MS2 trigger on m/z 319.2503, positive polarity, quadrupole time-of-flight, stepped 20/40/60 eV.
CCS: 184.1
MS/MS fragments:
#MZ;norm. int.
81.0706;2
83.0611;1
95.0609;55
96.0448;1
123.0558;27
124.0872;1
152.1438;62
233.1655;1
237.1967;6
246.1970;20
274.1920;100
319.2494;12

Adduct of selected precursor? [M+H]+
What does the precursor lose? C2H7N (dimethylamine or ethylamine) to 274.1920
MolecularFormula: C18H30N4O
Top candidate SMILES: C1CN(C(=O)C(c2cncn2C)N(C)C)CCC1C1CCCC1
